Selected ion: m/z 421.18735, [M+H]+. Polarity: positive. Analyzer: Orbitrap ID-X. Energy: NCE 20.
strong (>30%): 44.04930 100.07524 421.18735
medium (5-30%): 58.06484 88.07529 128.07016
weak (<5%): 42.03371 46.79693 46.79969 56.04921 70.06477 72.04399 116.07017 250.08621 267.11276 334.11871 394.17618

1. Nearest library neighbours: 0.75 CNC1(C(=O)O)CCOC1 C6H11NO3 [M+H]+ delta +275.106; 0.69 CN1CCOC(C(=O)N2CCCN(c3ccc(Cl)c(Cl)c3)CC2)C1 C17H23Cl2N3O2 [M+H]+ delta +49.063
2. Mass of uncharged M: 420.1798
3. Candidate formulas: C23H24N4O4 (+0.8 ppm), C20H33FO4S2 (-0.8 ppm), C19H32O8S (-4.1 ppm), C14H31Cl2FN6O3 (-4.3 ppm); 76 CHNOPSFCl formulas within 5 ppm
4. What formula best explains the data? C23H24N4O4
5. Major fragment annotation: 128.07016 C6H10NO2+, 100.07524 C5H10NO+, 88.07529 C4H10NO+, 58.06484 C3H8N+, 44.04930 C2H6N+
6. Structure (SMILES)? Cn1c(=O)oc2ccc(-c3ccc(CC(C#N)NC(=O)C4CNCCCO4)cc3)cc21
7. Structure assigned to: brensocatib
